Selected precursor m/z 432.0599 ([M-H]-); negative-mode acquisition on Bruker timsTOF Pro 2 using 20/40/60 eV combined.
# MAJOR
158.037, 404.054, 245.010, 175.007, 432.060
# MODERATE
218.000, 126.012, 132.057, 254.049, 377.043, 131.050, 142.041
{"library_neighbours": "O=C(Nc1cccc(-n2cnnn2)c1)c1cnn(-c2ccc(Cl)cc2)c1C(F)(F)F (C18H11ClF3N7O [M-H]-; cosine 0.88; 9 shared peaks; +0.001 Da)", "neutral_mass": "433.0666", "formula": "C18H11ClF3N7O", "fragments": "245.010 C10H5ClF3N2-, 175.007 C9H4ClN2-", "smiles": "O=C(Nc1ccc(-n2cnnn2)cc1)c1cnn(-c2ccc(Cl)cc2)c1C(F)(F)F"}
